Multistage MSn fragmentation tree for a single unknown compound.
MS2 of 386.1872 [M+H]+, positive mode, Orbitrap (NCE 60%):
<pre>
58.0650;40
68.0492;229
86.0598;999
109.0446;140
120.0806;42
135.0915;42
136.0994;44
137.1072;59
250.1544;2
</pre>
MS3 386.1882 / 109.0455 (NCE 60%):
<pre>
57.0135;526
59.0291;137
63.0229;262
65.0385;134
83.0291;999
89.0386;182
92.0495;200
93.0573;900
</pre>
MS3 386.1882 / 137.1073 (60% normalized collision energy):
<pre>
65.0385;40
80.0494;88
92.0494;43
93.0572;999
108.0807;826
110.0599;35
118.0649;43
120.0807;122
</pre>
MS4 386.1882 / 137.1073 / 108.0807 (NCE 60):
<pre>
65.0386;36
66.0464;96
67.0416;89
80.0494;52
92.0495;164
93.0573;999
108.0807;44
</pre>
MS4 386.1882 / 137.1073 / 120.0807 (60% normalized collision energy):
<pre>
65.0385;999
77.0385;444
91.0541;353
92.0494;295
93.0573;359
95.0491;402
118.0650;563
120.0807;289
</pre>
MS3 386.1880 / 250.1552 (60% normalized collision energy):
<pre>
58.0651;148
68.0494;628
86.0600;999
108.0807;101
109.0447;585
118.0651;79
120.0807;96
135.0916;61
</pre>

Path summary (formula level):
C21H25FN3O3+, minus C14H19N3O3 gives C7H6F+
C21H25FN3O3+, minus C13H12FNO3 gives C8H13N2+, minus CH3N gives C7H10N+
C21H25FN3O3+, minus C13H12FNO3 gives C8H13N2+, minus H3N gives C8H10N+
C21H25FN3O3+, minus C8H5FO gives C13H20N3O2+
Identify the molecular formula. C21H24FN3O3. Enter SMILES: CCc1cnccc1CNC(=O)C1CC(O)CN1C(=O)Cc1ccccc1F.
